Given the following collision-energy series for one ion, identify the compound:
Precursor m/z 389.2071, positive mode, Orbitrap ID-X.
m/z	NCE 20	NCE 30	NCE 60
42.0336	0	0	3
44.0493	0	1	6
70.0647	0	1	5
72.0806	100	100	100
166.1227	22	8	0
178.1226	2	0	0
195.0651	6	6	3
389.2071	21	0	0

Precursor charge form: [M+H]+
Assigned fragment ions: 166.1227 C10H16NO+, 72.0806 C4H10N+
Which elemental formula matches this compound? C21H28N2O5
Based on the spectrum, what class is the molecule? Benzene and substituted derivatives / Benzoic acids and derivatives
Which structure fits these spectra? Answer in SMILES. COc1cc(C(=O)NCc2ccc(OCCN(C)C)cc2)cc(OC)c1OC
Identify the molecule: trimethobenzamide
